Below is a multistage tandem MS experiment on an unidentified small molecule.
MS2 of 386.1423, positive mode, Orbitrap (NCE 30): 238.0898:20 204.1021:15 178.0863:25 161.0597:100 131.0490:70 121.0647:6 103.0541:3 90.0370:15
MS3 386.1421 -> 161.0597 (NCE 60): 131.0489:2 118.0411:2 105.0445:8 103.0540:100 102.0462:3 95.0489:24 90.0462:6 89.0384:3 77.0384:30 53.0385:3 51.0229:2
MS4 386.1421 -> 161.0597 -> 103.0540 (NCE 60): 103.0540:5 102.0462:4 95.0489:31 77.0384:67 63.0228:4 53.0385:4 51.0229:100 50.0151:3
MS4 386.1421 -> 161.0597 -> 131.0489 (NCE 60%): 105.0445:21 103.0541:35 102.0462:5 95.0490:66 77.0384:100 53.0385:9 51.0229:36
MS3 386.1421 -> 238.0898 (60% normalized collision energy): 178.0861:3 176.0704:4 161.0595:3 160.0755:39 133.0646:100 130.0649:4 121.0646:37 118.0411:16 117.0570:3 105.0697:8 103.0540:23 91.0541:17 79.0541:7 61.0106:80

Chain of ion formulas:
C21H24NO4S+ -(C11H15NO2S)-> C10H9O2+ -(C2H2O2)-> C8H7+
C21H24NO4S+ -(C11H15NO2S)-> C10H9O2+ -(CH2O)-> C9H7O+
C21H24NO4S+ -(C9H8O2)-> C12H16NO2S+
ADDUCT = [M+H]+
FORMULA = C21H23NO4S
SMILES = COc1ccccc1CC(=O)N1CCSC(c2ccc3c(c2)OCO3)CC1
